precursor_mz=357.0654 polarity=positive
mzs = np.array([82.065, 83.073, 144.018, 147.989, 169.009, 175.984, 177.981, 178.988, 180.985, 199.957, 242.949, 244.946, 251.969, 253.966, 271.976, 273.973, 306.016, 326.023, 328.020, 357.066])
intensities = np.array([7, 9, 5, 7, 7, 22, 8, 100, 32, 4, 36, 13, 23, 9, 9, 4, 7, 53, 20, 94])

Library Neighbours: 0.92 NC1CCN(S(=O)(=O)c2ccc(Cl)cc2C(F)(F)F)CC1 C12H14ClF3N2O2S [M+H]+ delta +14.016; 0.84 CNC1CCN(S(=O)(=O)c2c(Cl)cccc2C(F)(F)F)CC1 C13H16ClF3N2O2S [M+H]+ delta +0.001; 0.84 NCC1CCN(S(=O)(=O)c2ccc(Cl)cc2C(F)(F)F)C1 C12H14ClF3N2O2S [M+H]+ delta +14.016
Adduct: [M+H]+
Candidate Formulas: C12H15ClF2N2O6 (-1.5 ppm), C9H18ClN6O3PS (-1.7 ppm), C13H16ClF3N2O2S (+2.3 ppm); 143 CHNOPSFCl formulas within 10 ppm
Formula: C13H16ClF3N2O2S
Fragments: 326.023 C12H12ClF3NO2S+, 242.949 C7H3ClF3O2S+, 178.988 C7H3ClF3+
Groups: secondary amine; sulfonamide; benzene ring; piperidine; trifluoromethyl; aryl chloride
Smiles: CNC1CCCN(S(=O)(=O)c2ccc(Cl)cc2C(F)(F)F)C1
Name: 1-[4-chloro-2-(trifluoromethyl)benzenesulfonyl]-N-methylpiperidin-3-amine
Instrument: Bruker timsTOF Pro 2
Collision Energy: 20/40/60 eV combined
Ccs: 170.8
